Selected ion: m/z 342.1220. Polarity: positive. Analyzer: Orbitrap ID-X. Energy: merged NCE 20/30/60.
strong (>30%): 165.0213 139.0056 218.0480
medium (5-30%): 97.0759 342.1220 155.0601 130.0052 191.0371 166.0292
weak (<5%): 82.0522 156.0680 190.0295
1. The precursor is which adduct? [M+H]+
2. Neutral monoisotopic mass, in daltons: 341.1156
3. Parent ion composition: C16H17ClN7+
4. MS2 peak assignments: 166.0292 C8H7ClN2+, 165.0213 C8H6ClN2+, 97.0759 C5H9N2+
5. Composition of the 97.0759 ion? C5H9N2+
6. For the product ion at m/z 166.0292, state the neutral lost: C8H10N5
7. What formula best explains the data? C16H16ClN7
8. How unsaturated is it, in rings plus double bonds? 12
9. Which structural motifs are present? pyridine; imidazole; aryl chloride
10. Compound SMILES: CCc1nccn1Cc1cn(Cc2cn3cc(Cl)ccc3n2)nn1
